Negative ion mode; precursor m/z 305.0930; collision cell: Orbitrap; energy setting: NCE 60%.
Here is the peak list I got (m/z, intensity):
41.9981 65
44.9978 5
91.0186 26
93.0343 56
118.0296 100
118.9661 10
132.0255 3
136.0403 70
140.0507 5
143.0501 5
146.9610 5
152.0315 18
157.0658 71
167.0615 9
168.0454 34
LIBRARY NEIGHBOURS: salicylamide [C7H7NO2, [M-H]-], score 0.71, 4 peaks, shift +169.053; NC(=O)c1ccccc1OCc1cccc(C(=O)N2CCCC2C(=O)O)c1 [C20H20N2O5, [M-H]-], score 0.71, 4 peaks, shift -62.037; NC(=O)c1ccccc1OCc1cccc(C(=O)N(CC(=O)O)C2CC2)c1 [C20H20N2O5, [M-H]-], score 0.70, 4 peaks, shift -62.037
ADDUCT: [M-H]-
NEUTRAL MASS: 306.1004
FORMULA: C18H14N2O3
GROUPS: amide, phenol, benzene ring
SMILES: O=C(NN=Cc1c(O)ccc2ccccc12)c1ccccc1O
NAME: HNASH
